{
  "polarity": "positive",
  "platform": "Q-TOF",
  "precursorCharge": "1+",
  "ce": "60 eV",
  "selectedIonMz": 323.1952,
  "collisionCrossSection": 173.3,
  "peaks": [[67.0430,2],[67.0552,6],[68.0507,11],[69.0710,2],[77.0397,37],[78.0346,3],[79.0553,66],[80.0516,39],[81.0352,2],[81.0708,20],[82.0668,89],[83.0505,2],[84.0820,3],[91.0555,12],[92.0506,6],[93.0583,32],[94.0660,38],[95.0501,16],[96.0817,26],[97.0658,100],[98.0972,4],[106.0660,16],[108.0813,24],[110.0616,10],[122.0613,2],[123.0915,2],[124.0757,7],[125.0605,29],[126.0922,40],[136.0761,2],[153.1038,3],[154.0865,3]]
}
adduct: [M+H]+
formula: C15H25F3N2O2
smiles: C12CCOCC1(C(=O)NCC(CC)(CC)C(F)(F)F)CNC2
